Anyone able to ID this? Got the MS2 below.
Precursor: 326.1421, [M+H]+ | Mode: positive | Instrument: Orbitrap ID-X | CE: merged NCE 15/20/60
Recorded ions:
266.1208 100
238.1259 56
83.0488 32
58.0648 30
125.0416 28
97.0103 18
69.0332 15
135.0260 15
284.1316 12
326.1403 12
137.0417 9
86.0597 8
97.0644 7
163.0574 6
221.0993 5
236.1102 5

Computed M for [M+H]+: 326.1421 - 1.0073 = 325.1348
Formula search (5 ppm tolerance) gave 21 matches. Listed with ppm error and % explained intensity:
C16H23NO4S +0.1 ppm, 100%
C9H23N7O2S2 -2.0 ppm, 72%
C11H24ClN5O2S +2.8 ppm, 91%
C10H24N5O3PS +3.3 ppm, 94%
C9H20FN7O3S +4.9 ppm, 96%
Preferred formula C16H23NO4S -- +0.1 ppm, RDBE 6, strongest fragment support.
Diagnostic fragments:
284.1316 C14H22NO3S+, loss of ketene (C2H2O)
266.1208 C14H20NO2S+, loss of acetic acid (C2H4O2)
238.1259 C13H20NOS+, loss of C3H4O3
135.0260 C8H7S+, loss of C8H17NO4
125.0416 C7H9S+, loss of C9H15NO4
97.0103 C5H5S+, loss of C11H19NO4
83.0488 C5H7O+, loss of C11H17NO3S
69.0332 C4H5O+, loss of C12H19NO3S
58.0648 C3H8N+, loss of C13H16O4S
Possible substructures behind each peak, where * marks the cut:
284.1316 *OC(C)(C)C(=O)NCC1(c2ccsc2)CCOCC1
266.1208 *C(C)(C)C(=O)NCC1(c2ccsc2)CCOCC1
83.0488 *C1(*)CCOCC1
69.0332 *C(=O)C(*)(C)C
Taken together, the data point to CC(=O)OC(C)(C)C(=O)NCC1(c2ccsc2)CCOCC1 (C16H23NO4S).
